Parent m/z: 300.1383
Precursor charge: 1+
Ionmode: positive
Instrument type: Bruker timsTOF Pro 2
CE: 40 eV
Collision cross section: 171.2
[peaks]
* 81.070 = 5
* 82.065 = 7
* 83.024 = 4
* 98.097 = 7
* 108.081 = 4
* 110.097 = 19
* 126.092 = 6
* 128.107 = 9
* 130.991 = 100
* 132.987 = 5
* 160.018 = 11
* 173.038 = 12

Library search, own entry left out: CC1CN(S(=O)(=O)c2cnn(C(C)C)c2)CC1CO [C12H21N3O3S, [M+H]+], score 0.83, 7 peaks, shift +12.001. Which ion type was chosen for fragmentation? [M+H]+. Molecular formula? C13H21N3O3S. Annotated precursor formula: C13H22N3O3S+. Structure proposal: CC(C)n1cc(S(=O)(=O)N2CCC3(CCOC3)C2)cn1.
